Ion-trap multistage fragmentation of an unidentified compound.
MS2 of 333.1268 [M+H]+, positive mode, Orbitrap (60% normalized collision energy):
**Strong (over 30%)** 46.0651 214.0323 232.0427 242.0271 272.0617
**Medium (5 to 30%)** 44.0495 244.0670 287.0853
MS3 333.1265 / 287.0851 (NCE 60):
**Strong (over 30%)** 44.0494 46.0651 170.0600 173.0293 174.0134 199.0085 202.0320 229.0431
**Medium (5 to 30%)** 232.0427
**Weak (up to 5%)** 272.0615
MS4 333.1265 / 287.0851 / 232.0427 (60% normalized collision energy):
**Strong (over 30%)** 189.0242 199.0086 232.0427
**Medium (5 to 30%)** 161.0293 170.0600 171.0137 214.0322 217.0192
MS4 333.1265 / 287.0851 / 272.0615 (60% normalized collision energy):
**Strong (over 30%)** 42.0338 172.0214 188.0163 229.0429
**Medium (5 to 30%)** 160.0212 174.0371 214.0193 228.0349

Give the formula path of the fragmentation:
C17H21N2O3S+, minus C2H6O gives C15H15N2O2S+, minus C3H5N gives C12H10NO2S+
C17H21N2O3S+, minus C2H6O gives C15H15N2O2S+, minus CH3 gives C14H12N2O2S+
Q: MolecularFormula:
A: C17H20N2O3S
Q: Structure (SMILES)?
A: CCOC(=O)c1c(-c2ccc(OC)cc2)csc1N=CN(C)C
Q: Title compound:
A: ethyl 2-{[(dimethylamino)methylene]amino}-4-(4-methoxyphenyl)-3-thiophenecarboxylate
